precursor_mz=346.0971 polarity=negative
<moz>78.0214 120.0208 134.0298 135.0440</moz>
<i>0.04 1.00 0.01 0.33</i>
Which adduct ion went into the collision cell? [M-H]-
Formula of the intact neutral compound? C17H18ClN3O3
Which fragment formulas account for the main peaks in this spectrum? 120.0208 C5H2N3O-
Proposed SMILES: c1(C(=O)O)cnc(C(=O)N(C)C(c2ccccc2Cl)C(C)C)cn1
Assigned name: 5-{[1-(2-chlorophenyl)-2-methylpropyl](methyl)carbamoyl}pyrazine-2-carboxylic acid
MS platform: Bruker timsTOF Pro 2
CE: 40 eV
Collision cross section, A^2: 199.8
